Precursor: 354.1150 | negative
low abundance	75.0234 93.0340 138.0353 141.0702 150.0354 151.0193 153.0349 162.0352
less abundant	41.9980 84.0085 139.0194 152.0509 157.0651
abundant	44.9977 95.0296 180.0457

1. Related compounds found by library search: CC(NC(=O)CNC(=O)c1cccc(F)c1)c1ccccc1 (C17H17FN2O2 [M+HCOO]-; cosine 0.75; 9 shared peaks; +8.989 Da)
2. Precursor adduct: [M+HCOO]-
3. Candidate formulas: C19H16FNO2 (+0.9 ppm), C7H19F3N5O3P (-3.1 ppm), C9H17F2N7OS (-5.0 ppm); 19 CHNOPSFCl formulas within 5 ppm
4. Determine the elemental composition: C19H16FNO2
5. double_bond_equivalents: 12
6. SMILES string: O=C(NCC(O)c1cccc2ccccc12)c1cccc(F)c1
7. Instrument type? Orbitrap ID-X
8. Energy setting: 60% (normalized)
